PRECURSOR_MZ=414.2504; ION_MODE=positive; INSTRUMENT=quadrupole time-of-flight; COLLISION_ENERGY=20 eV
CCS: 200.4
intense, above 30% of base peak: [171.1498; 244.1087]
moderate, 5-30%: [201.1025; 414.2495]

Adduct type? [M+H]+. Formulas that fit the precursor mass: C22H31N5O3 (+1.0 ppm), C17H31F4N5O2 (+4.2 ppm), C14H36ClN9OS (-5.0 ppm); 55 CHNOPSFCl formulas within 10 ppm. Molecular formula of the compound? C22H31N5O3. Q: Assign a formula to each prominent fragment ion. 244.1087 C13H14N3O2+, 201.1025 C12H13N2O+, 171.1498 C9H19N2O+. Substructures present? methoxy, tertiary amine, urea, benzene ring, piperazine, imidazole. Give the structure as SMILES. COc1cccc(C(NC(=O)N2CCN(CC3CCCO3)CC2)c2nccn2C)c1.
